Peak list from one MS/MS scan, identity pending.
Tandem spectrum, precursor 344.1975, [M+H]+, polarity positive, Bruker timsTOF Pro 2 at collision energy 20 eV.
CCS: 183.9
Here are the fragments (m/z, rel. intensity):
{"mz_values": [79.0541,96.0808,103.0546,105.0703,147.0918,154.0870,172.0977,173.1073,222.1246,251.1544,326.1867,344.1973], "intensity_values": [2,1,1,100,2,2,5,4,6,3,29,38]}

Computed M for [M+H]+: 344.1975 - 1.0073 = 343.1902
Elemental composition C19H25N3O3 (+1.8 ppm, RDBE 9), picked from 40 formulas within 10 ppm.
How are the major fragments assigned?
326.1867 C19H24N3O2+, loss of water (H2O)
222.1246 C11H16N3O2+, loss of C8H10O
172.0977 C8H14NO3+, loss of C11H12N2
105.0703 C8H9+, loss of C11H17N3O3
Pretty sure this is Cc1ccccc1COCC(=O)NC1CC(Cn2cccn2)CC1O - formula checks out as C19H25N3O3.
